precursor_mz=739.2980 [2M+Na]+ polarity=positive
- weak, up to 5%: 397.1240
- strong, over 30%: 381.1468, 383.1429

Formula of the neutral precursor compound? C19H23ClN4O
MS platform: Bruker timsTOF Pro 2
Energy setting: 20/40/60 eV combined
